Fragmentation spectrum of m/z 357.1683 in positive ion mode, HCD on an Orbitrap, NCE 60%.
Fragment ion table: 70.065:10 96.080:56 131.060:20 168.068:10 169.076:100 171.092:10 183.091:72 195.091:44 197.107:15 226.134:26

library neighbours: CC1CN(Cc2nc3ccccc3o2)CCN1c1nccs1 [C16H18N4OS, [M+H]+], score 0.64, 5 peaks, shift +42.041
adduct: [M+Na]+
neutral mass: 334.1794
candidate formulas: C16H27FO6 (-0.3 ppm), C20H22N4O (-0.8 ppm), C17H23FN4O2 (-4.3 ppm); 16 CHNOPSFCl formulas within 5 ppm
formula: C20H22N4O
fragments: 183.091 C12H11N2+, 169.076 C11H9N2+, 96.080 C6H10N+
smiles: c1cnc2nc(C3CCN(Cc4cc(C5CC5)on4)CC3)ccc2c1
